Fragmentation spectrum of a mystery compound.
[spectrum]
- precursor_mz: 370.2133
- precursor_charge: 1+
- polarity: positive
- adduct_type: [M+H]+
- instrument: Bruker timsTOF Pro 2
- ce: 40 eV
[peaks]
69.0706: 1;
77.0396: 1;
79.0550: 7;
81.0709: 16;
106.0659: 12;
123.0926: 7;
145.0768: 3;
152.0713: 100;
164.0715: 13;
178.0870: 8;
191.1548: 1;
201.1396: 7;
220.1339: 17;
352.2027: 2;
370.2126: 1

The [M+H]+ assignment implies a neutral mass of 370.2133 - 1.0073 = 369.2060 Da.
Formula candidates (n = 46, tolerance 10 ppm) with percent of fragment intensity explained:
C21H27N3O3 +2.1 ppm, 91%
C16H28ClN7O +4.4 ppm, 91%
C15H28N7O2P +4.9 ppm, 92%
Fragment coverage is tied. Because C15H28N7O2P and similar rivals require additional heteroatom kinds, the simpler C21H27N3O3 is chosen (+2.1 ppm; RDBE 10).
Major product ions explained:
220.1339 C13H18NO2+, loss of C8H10N2O
201.1396 C13H17N2+, loss of C8H11NO3
178.0870 C10H12NO2+, loss of C11H16N2O
164.0715 C9H10NO2+, loss of C12H18N2O
152.0713 C8H10NO2+, loss of C13H18N2O
123.0926 C7H11N2+, loss of C14H17NO3
106.0659 C7H8N+, loss of C14H20N2O3
81.0709 C6H9+, loss of C15H19N3O3
79.0550 C6H7+, loss of C15H21N3O3
These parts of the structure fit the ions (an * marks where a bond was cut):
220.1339 *C(CC(C)C)N1C(=O)C2CC=CCC2C1=O
178.0870 *CC(*)N1C(=O)C2CC=CCC2C1=O
164.0715 *C(*)N1C(=O)C2CC=CCC2C1=O
152.0713 *N1C(=O)C2CC=CCC2C1=O
Formula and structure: C21H27N3O3; Cc1cccnc1CNC(=O)C(CC(C)C)N1C(=O)C2CC=CCC2C1=O
The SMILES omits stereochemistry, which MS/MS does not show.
